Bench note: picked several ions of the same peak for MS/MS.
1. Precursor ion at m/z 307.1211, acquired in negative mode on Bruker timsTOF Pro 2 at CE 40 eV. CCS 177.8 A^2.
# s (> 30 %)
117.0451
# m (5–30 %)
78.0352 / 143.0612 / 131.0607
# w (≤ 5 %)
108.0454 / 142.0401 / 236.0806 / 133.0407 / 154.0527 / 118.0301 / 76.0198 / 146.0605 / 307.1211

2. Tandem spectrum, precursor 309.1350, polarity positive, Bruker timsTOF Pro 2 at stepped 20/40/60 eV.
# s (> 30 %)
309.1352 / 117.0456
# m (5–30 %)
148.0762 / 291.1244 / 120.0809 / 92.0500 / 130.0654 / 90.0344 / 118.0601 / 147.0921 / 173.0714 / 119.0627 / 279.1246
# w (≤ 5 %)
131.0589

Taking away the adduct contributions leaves 308.1284 from 307.1211 as [M-H]-; 308.1277 from 309.1350 as [M+H]+.
Neutral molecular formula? C17H16N4O2
Q: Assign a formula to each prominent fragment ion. from the [M-H]- precursor, 143.0612 C9H7N2-, 131.0607 C8H7N2-, 117.0451 C7H5N2-, 108.0454 C6H6NO-, 78.0352 C5H4N-
Proposed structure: Cc1nc(C(=O)NC2CCOC2c2cccnc2)ccc1C#N
What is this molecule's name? 5-cyano-6-methyl-N-[(2R,3S)-2-(pyridin-3-yl)oxolan-3-yl]pyridine-2-carboxamide
